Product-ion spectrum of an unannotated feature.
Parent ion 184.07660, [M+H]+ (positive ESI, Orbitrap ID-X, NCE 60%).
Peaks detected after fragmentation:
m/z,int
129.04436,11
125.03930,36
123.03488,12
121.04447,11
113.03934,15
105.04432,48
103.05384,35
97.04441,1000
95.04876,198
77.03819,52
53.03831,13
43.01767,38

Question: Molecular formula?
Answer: C9H10FNO2
Question: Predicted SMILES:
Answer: NC(CC(=O)O)c1cccc(F)c1
